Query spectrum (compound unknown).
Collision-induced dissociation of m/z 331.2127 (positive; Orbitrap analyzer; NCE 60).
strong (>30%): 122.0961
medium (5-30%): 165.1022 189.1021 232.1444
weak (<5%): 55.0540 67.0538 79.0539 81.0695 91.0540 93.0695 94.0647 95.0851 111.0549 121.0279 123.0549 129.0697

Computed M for [M+H]+: 331.2127 - 1.0073 = 330.2054
Against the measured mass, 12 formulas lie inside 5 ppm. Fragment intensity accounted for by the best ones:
C18H26N4O2 -0.5 ppm, 100%
C13H27ClN8 +2.1 ppm, 97%
C11H23FN10O +4.2 ppm, 94%
m/z 111.0549 unexplained by C13H27ClN8; explained by C18H26N4O2 as C5H7N2O+.
C18H26N4O2 (-0.5 ppm, RDBE 8) gives the best fit to the product ions.
Top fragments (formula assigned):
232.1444 C13H18N3O+, loss of C5H9NO
189.1021 C11H13N2O+, loss of C7H14N2O
165.1022 C9H13N2O+, loss of C9H14N2O
122.0961 C8H12N+, loss of C10H15N3O2
95.0851 C7H11+, loss of C11H16N4O2
94.0647 C6H8N+, loss of C12H19N3O2
81.0695 C6H9+, loss of C12H18N4O2
79.0539 C6H7+, loss of C12H20N4O2
Substructure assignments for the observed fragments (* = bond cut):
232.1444 *CN1CC2CCCC2(c2nnc(C3CC3)o2)C1
165.1022 *NC(=O)CN1CC2CCCC2(*)C1
122.0961 *CN1CC2CCCC2(*)C1
In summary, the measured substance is O=C(CN1CC2CCCC2(c2nnc(C3CC3)o2)C1)NCC1CC1, of composition C18H26N4O2.
